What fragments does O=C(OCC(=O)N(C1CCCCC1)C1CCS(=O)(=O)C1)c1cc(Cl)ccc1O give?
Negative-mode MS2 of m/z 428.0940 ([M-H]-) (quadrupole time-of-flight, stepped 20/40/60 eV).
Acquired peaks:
>30%: [126.9959 [C6H4ClO-]; 154.9909 [C7H4ClO2-]; 170.9860 [C7H4ClO3-]; 310.0857 [C15H17ClNO4-]; 428.0947 [C19H23ClNO6S-]]
5-30%: [166.9909 [C8H4ClO2-]; 182.9858 [C8H4ClO3-]; 210.9809 [C9H4ClO4-]; 252.0803 [C13H15ClNO2-]]
<5%: [75.0096; 185.0010 [C8H6ClO3-]; 272.0964 [C12H18NO4S-]]
